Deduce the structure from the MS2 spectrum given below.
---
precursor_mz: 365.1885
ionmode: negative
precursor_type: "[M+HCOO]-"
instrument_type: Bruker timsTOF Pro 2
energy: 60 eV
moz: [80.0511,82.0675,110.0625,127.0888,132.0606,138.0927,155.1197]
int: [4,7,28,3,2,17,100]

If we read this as [M+HCOO]-, the neutral should be 365.1885 - 44.9982 = 320.1903 Da.
18 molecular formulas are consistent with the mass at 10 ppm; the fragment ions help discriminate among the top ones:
C18H25FN2O2 +0.9 ppm, 100%
C16H24F4N2 +8.5 ppm, 100%
C14H21FN8 +9.3 ppm, 100%
C18H25FN2O2 and C16H24F4N2 tie on the fragments. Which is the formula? C18H25FN2O2 (+0.9 ppm, RDBE 7).
Here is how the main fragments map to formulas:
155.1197 C8H15N2O-, loss of C11H11FO3
138.0927 C8H12NO-, loss of C11H14FNO3
127.0888 C6H11N2O-, loss of C13H15FO3
82.0675 C5H8N-, loss of C14H18FNO4
80.0511 C5H6N-, loss of C14H20FNO4
Match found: C18H25FN2O2 / CCNC(=O)C1(NC(=O)CC(C)c2ccc(F)cc2)CCCC1
